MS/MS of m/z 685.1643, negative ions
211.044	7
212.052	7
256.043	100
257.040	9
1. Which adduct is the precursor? [2M-H]-
2. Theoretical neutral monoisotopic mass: 343.0856
3. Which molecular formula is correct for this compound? C18H14FNO5
4. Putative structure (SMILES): CC(CC(=O)O)OC(=O)c1ccc2noc(-c3ccc(F)cc3)c2c1
5. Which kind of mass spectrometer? Bruker timsTOF Pro 2
6. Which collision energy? 40 eV
7. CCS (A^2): 230.0
